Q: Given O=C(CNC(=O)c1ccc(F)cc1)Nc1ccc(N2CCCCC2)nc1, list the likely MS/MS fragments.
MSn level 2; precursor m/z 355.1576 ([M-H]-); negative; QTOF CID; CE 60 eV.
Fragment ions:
Major (> 30 %): 133.065,176.119
Moderate (5–30 %): 95.031,107.049,134.041,114.035
